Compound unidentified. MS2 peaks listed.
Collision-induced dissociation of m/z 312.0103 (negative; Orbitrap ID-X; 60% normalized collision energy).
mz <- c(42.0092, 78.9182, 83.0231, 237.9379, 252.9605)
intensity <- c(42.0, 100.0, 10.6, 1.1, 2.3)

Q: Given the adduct [M-H]-, what is the neutral mass? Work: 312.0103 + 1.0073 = 313.0176 Da.
Allowing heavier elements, C10H12BrN5O2 fits at +0.4 ppm (RDBE 7).
Explained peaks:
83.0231 CHN5-, loss of C9H10BrO2
78.9182 Br-, loss of C10H11N5O2; bromide
Annotated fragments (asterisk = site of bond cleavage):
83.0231 *Nc1nn[nH]n1
Result: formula C10H12BrN5O2, SMILES COc1cc(CNc2nn[nH]n2)cc(Br)c1OC
